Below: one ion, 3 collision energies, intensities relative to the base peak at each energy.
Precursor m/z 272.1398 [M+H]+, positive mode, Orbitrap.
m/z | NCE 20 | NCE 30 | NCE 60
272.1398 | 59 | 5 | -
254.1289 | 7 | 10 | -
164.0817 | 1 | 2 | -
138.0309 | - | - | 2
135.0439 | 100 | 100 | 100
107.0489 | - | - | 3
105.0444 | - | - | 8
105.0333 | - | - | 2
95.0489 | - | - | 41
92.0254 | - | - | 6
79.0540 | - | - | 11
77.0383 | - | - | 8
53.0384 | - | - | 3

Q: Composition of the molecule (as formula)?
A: C15H17N3O2
Q: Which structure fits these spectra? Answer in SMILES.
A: COc1ccccc1C(=O)Nc1n[nH]c(C2CC2)c1C
